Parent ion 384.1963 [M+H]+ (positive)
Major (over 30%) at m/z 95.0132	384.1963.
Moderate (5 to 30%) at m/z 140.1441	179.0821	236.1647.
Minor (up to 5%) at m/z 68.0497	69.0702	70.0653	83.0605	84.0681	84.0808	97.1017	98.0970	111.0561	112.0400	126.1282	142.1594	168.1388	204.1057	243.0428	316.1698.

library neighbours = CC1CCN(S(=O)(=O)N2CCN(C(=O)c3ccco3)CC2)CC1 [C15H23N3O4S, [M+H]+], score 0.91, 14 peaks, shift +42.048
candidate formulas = C18H29N3O4S (+3.0 ppm), C17H32Cl2FN3O (-4.2 ppm), C19H30FN3S2 (+6.5 ppm), C23H29NO2S (-7.5 ppm), C17H32F2NO2PS (+8.0 ppm); 63 CHNOPSFCl formulas within 10 ppm
formula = C18H29N3O4S
fragments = 179.0821 C9H11N2O2+, 140.1441 C9H18N+, 95.0132 C5H3O2+
diagnostic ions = 84.0808 = tetrahydropyridinium (piperidine type)
groups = amide, sulfonamide, piperidine, piperazine, furan
smiles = CC(C)(C)C1CCN(S(=O)(=O)N2CCN(C(=O)c3ccco3)CC2)CC1
instrument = Bruker timsTOF Pro 2
collision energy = 20/40/60 eV combined
ccs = 193.4
